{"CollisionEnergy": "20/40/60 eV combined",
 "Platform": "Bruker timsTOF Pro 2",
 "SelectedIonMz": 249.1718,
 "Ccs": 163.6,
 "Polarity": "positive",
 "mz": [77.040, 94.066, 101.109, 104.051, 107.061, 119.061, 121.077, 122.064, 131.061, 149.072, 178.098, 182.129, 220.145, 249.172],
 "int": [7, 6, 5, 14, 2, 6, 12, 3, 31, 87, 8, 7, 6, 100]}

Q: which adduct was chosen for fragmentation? [M+H]+. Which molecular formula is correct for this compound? C13H20N4O. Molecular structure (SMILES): c1(C(=O)N(C)C2CCNC2)cncnc1C(C)C. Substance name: N-methyl-4-(propan-2-yl)-N-(pyrrolidin-3-yl)pyrimidine-5-carboxamide.
